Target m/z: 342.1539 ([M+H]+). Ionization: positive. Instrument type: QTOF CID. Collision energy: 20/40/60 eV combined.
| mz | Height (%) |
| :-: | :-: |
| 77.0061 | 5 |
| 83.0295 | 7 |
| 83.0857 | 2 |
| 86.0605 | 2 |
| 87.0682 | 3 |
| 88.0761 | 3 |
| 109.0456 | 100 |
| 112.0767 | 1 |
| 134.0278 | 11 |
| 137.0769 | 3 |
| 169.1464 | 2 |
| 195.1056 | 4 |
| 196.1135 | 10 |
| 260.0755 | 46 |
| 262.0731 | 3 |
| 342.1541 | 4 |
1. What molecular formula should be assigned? C17H24FNO3S
2. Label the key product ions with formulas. 260.0755 C11H15FNO3S+; 134.0278 C4H8NO2S+; 109.0456 C7H6F+; 88.0761 C4H10NO+; 87.0682 C4H9NO+; 77.0061 C2H5OS+
3. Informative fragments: 109.0456 = fluorobenzyl
4. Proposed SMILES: CC(C(=O)N(C)C1CCCCC1)S(=O)(=O)Cc1cccc(F)c1
